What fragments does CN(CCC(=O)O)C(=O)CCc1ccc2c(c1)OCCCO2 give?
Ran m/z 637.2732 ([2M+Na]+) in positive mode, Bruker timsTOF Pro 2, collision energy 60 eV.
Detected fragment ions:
330.1313=100  245.0789=13  108.0425=4  258.1108=3  126.0534=3
